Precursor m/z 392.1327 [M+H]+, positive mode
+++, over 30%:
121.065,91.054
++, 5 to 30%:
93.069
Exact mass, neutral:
391.1256
Candidate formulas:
C18H16F3N5O2 (-0.5 ppm), C20H20ClF2N3O (-2.2 ppm), C16H26NO6PS (+9.1 ppm), C15H19F6NO4 (+9.2 ppm), C21H20F3NOS (+9.3 ppm); 128 CHNOPSFCl formulas within 10 ppm
Candidate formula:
C18H16F3N5O2
Major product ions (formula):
121.065 C8H9O+, 93.069 C7H9+, 91.054 C7H7+
Ring/double-bond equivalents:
12
Which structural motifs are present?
amide; methoxy; benzene ring; trifluoromethyl
Resolved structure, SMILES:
COc1ccccc1CNC(=O)Cn1nnc(-c2cccc(C(F)(F)F)c2)n1
Instrument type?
Bruker timsTOF Pro 2
CE:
stepped 20/40/60 eV
Collision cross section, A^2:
193.3
